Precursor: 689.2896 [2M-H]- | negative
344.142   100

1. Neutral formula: C18H20FN3O3
2. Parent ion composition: C36H39F2N6O6-
3. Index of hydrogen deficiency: 10
4. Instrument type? Bruker timsTOF Pro 2
5. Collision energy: 20 eV
6. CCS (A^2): 248.5
